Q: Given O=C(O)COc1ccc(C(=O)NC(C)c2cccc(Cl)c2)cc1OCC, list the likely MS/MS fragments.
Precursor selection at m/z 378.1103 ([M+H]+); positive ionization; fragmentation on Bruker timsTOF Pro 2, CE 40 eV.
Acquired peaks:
dominant: m/z 95.050 103.055 139.031
intermediate: m/z 77.039 121.065 123.045 151.076 223.061
Ion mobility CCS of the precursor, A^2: 196.9
